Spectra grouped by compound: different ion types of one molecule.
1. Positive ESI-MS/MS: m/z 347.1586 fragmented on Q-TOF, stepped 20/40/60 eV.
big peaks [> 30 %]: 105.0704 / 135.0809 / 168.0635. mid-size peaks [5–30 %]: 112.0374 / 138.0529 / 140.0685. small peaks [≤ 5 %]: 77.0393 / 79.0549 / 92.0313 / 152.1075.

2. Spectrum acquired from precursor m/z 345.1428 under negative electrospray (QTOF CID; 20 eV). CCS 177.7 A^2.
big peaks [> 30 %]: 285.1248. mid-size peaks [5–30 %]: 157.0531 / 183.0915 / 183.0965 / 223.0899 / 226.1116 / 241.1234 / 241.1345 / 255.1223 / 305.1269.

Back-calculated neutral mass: 346.1513 from 347.1586 as [M+H]+, 346.1501 from 345.1428 as [M-H]-.
{"formula": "C16H21F3N2O3", "fragments": "from the [M-H]- precursor, 285.1248 C16H17N2O3-, 241.1345 C15H17N2O-, 226.1116 C14H14N2O-, 183.0915 C12H11N2-, 157.0531 C10H7NO-", "name": "N-[(2-methoxy-3-methylphenyl)methyl]-4-(2,2,2-trifluoroethyl)morpholine-3-carboxamide", "smiles": "COc1c(C)cccc1CNC(=O)C1COCCN1CC(F)(F)F"}
